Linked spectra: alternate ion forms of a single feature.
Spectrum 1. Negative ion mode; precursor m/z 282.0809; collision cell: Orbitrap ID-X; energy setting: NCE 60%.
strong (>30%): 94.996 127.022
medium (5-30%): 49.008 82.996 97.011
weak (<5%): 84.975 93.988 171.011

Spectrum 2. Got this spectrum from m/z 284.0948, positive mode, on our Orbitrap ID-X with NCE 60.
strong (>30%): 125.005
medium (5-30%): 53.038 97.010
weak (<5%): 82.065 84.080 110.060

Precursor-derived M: 283.0882 from 282.0809 as [M-H]-, 283.0875 from 284.0948 as [M+H]+.
Q: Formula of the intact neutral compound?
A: C13H17NO4S
Q: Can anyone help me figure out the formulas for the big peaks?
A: from the [M-H]- precursor, 127.022 C6H7OS-, 97.011 C5H5S-, 94.996 C5H3S-, 82.996 C4H3S-, 49.008 C4H-
Q: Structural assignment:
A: C1CC(C(=O)O)CN(C(=O)c2sccc2COC)C1
